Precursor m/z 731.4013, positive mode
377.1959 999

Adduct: [2M+Na]+
Formula: C20H26N4O2
Instrument: Bruker timsTOF Pro 2
Collision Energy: 20 eV
Ccs: 277.0
